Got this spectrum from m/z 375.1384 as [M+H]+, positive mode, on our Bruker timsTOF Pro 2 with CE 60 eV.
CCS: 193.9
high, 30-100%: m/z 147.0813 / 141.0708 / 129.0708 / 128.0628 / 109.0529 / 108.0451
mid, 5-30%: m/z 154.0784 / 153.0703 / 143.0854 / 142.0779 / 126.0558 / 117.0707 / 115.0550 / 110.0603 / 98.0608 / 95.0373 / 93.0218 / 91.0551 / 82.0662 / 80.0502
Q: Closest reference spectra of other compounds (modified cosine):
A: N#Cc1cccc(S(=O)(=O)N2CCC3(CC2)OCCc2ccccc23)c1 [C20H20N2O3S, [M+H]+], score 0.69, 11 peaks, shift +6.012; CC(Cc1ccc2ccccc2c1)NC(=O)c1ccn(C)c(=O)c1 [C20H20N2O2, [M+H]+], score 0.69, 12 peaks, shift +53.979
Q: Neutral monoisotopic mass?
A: 374.1300
Q: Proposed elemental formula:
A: C19H22N2O4S
Q: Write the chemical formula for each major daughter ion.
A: 147.0813 C10H11O+; 109.0529 C6H7NO+; 108.0451 C6H6NO+
Q: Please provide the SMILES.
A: COc1cncc(S(=O)(=O)N2CCC3(CC2)OCCc2ccccc23)c1
